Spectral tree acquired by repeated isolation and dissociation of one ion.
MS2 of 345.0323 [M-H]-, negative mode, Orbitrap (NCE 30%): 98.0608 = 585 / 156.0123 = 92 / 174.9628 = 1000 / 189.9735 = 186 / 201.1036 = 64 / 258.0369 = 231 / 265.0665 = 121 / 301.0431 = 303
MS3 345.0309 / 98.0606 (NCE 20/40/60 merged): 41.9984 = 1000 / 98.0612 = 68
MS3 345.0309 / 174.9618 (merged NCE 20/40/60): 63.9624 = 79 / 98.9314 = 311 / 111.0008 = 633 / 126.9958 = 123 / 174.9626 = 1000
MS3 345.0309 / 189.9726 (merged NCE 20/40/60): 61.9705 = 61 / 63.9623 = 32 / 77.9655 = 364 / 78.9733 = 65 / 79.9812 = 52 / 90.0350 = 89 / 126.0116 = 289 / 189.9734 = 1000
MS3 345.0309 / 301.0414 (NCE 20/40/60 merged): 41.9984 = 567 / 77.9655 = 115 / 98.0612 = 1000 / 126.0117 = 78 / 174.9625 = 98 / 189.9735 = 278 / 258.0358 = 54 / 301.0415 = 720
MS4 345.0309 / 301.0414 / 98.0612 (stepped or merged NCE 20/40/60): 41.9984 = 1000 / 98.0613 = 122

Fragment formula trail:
C13H14ClN2O5S-, minus C8H6ClNO4S gives C5H8NO-
C13H14ClN2O5S-, minus C7H10N2O3 gives C6H4ClO2S-
C13H14ClN2O5S-, minus C7H9NO3 gives C6H5ClNO2S-
C13H14ClN2O5S-, minus CO2 gives C12H14ClN2O3S-, minus C7H6ClNO2S gives C5H8NO-
1. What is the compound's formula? C13H15ClN2O5S
2. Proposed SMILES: NC(=O)C1CCCN(S(=O)(=O)c2ccc(C(=O)O)cc2Cl)C1
